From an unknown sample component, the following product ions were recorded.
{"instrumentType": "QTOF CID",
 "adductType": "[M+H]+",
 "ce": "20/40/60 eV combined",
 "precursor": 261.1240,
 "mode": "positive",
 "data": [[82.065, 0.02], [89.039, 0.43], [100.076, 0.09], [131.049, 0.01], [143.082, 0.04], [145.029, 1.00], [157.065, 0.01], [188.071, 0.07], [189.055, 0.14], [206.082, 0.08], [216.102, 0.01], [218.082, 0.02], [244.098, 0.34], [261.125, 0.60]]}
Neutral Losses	H3N (ammonia) to 244.098
Formula	C14H16N2O3
Smiles	NCC1CN(C(=O)c2cc3ccccc3o2)CCO1
